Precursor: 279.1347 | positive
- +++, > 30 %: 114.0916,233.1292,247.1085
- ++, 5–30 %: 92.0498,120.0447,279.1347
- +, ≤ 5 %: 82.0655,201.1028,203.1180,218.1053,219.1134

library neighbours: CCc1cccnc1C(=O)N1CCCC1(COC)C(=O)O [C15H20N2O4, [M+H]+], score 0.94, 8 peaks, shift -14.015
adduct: [M+H]+
candidate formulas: C14H18N2O4 (+2.8 ppm), C17H17F3 (-2.9 ppm), C13H23ClO4 (-3.8 ppm), C9H18F4N2O3 (+7.4 ppm), C14H21ClF2O (+9.1 ppm); 20 CHNOPSFCl formulas within 10 ppm
formula: C14H18N2O4
precursor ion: C14H19N2O4+
smiles: COCC1(C(=O)O)CCCN1C(=O)c1ncccc1C
instrument: Bruker timsTOF Pro 2
collision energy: 20 eV
ccs: 153.9
